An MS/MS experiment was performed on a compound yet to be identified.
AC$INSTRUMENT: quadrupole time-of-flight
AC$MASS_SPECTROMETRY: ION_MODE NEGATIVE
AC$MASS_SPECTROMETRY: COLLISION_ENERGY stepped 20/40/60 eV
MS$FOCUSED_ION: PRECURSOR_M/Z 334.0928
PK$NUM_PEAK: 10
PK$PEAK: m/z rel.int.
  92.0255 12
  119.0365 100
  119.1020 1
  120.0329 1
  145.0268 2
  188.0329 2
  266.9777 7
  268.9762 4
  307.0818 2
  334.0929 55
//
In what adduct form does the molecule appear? [M-H]-
Neutral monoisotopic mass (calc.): 335.0994
Best-matching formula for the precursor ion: C15H11F3N5O-
Which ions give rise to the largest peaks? 119.0365 C5H3N4-; 92.0255 C4H2N3-
Give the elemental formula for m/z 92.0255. C4H2N3-
The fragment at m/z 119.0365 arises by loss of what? C10H8F3NO
What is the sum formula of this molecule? C15H12F3N5O
Rings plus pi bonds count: 11
Notes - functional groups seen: amide, nitrile, benzene ring, trifluoromethyl
Structure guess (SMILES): N#Cc1nccnc1NCCNC(=O)c1ccc(C(F)(F)F)cc1
